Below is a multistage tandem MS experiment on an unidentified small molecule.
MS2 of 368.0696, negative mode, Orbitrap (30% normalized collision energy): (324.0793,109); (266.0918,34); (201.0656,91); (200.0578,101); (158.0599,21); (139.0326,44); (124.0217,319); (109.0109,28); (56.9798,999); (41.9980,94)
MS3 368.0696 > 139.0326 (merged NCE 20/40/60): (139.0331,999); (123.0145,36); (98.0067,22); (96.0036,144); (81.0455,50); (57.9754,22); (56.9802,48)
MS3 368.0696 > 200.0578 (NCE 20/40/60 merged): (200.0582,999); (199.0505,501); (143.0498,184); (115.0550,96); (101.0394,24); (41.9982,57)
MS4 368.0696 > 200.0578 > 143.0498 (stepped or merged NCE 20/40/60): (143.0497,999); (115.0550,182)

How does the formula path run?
C18H14N3O4S- -(C12H7NO4)-> C6H7N2S-
C18H14N3O4S- -(C7H6NO2S)-> C11H8N2O2- -(CHN2O)-> C10H7O-
Adduct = [M-H]-
Formula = C18H15N3O4S
Smiles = CC(=NNC(=O)c1c(-c2ccccc2)noc1C)c1ccc(C(=O)O)s1
